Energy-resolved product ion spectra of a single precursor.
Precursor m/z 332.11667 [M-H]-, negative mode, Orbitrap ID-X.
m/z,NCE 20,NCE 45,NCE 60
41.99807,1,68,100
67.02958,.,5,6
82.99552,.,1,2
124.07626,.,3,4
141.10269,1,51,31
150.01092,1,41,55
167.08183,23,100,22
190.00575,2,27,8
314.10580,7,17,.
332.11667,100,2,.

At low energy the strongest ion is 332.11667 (C17H19ClN3O2-), but at high energy 41.99807 (CNO-) outgrows it.
Identify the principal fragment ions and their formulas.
314.10580 C17H17ClN3O-; 190.00575 C10H5ClNO-; 167.08183 C8H11N2O2-; 150.01092 C8H5ClN-; 141.10269 C7H13N2O-; 41.99807 CNO-
Candidate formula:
C17H20ClN3O2
Can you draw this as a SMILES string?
NC(=O)C1(NC(=O)Cn2ccc3ccc(Cl)cc32)CCCCC1
